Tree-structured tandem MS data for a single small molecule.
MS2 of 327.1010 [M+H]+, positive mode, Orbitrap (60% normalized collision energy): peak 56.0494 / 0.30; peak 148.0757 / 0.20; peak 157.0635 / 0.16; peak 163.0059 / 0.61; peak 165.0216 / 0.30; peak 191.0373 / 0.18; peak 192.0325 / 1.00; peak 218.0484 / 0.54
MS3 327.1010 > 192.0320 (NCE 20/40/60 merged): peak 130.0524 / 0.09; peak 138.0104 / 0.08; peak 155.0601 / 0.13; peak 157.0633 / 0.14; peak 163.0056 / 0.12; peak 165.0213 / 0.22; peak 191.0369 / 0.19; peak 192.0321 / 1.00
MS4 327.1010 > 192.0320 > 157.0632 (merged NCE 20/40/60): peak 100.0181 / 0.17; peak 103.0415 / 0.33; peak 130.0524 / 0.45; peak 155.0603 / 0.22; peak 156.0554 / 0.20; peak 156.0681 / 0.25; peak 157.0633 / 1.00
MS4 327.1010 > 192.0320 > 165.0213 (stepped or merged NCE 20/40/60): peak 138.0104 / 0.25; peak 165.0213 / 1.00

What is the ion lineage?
C17H16ClN4O+ -(C8H9NO)-> C9H7ClN3+ -(Cl)-> C9H7N3+
C17H16ClN4O+ -(C8H9NO)-> C9H7ClN3+ -(CHN)-> C8H6ClN2+
FORMULA	C17H15ClN4O
SMILES	Cc1cc(OC2CN(c3ncnc4ccc(Cl)cc34)C2)ccn1
